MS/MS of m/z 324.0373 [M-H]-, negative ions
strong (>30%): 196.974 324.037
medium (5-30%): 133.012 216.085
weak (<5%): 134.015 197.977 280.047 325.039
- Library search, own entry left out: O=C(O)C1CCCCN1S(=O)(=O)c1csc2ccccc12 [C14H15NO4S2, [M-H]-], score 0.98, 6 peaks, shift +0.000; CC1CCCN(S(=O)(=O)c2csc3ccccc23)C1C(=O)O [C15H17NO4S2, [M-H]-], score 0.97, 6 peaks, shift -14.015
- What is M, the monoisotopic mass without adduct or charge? 325.0442
- Which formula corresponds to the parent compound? C14H15NO4S2
- Neutral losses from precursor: CO2 (carbon dioxide) to 280.047
- What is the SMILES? CC1CCC(C(=O)O)N1S(=O)(=O)c1csc2ccccc12
- Instrument: Bruker timsTOF Pro 2
- Energy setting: 20 eV
- Collision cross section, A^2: 171.2
